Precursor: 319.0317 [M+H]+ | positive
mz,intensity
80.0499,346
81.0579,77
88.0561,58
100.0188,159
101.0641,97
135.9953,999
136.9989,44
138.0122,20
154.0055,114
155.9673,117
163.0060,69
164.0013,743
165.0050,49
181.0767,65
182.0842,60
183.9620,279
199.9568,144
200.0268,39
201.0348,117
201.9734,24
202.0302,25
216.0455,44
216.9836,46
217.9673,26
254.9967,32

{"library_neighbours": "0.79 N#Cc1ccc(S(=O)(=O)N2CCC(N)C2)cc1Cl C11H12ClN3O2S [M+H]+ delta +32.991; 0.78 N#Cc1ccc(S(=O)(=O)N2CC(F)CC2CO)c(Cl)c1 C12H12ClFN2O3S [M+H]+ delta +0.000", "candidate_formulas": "C12H12ClFN2O3S (+1.0 ppm), C17H9ClF2O2 (-4.7 ppm), C9H16ClO8P (-8.5 ppm), C11H9F2N2O5P (+8.5 ppm); 94 CHNOPSFCl formulas within 10 ppm", "formula": "C12H12ClFN2O3S", "smiles": "N#Cc1c(Cl)cccc1S(=O)(=O)N1CC(F)CC1CO", "instrument": "Bruker timsTOF Pro 2", "collision_energy": "40 eV", "ccs": "168.9"}
